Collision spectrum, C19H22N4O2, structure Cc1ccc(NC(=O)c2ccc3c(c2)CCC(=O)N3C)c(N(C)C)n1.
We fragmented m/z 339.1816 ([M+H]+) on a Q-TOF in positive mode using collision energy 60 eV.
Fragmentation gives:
**MAJOR** 117.0578 [C8H7N+] 132.0812 [C9H10N+] 188.0710 [C11H10NO2+] 160.0763 [C10H10NO+] 118.0651 [C8H8N+] 91.0548 [C7H7+]
**MODERATE** 115.0548 [C9H7+] 131.0733 [C9H9N+]
